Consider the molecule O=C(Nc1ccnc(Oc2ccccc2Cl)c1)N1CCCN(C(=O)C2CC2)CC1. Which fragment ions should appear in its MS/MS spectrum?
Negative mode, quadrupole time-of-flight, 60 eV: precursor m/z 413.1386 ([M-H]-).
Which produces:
68.051 (5) C4H6N-
70.067 (35) C4H8N-
83.050 (8) C5H7O-
84.046 (100) C4H6NO-
110.062 (7) C6H8NO-
202.003 (5)
219.043 (3)
